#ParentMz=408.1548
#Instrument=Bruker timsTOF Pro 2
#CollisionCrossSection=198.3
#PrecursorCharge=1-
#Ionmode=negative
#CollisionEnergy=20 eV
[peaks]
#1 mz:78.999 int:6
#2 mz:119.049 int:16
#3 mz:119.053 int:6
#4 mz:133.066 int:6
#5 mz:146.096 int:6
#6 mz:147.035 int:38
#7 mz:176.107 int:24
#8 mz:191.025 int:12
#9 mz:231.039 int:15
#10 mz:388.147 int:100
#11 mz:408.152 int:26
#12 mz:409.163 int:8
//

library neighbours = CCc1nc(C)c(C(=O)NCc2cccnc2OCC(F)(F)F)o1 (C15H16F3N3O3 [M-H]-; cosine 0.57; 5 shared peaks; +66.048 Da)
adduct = [M-H]-
candidate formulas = C20H22F3N3O3 (+1.8 ppm), C12H29F2N5O4S2 (-2.0 ppm), C20H25ClF5N (+6.1 ppm), C13H28FNO12 (+6.2 ppm), C12H21F6N7O2 (-9.8 ppm); 134 CHNOPSFCl formulas within 10 ppm
formula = C20H22F3N3O3
fragments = 388.147 C20H20F2N3O3-; 231.039 C9H6F3N2O2-; 176.107 C11H14NO-; 146.096 C10H12N-; 133.066 C9H9O-; 119.049 C8H7O-
rdbe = 10
groups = urea, benzene ring, pyridine, morpholine, trifluoromethyl
smiles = c1cccc(C2(C)CN(C(=O)NCc3cccnc3OCC(F)(F)F)CCO2)c1
